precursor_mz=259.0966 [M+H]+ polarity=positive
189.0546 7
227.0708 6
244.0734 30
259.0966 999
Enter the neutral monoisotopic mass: 258.0892. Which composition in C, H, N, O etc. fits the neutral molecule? C15H14O4. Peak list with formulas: 244.0734 C14H12O4+. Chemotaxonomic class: Phenylpropanoids and polyketides > Coumarins and derivatives > Pyranocoumarins. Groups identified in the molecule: methoxy, benzene ring. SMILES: COc1c2c(cc3ccc(=O)oc13)C=CC(C)(C)O2. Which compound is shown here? Luvangetin. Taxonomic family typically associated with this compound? Rutaceae. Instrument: Orbitrap ID-X. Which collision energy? 20% (normalized).
